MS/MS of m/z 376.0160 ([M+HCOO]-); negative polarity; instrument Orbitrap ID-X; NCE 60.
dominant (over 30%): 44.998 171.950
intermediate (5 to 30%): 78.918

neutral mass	331.0181
formula	C12H10BrN7
smiles	Brc1cnc(NCc2cn(-c3ccncc3)nn2)nc1
